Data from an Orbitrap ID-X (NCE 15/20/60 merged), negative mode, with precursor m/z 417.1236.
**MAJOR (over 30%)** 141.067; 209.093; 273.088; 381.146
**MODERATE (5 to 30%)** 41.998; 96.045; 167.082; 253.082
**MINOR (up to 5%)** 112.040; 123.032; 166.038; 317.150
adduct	[M+Cl]-
neutral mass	382.1540
fragments	381.146 C18H22FN2O6-; 273.088 C14H13N2O4-; 209.093 C10H13N2O3-; 141.067 C6H9N2O2-; 41.998 CNO-
diagnostic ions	41.998 = cyanate
formula	C18H23FN2O6
groups	carboxylic acid, amide, ketone, carbamate, benzene ring
smiles	C(C)(C)C(NC(=O)OCc1ccccc1)C(=O)NC(CC(=O)O)C(=O)CF
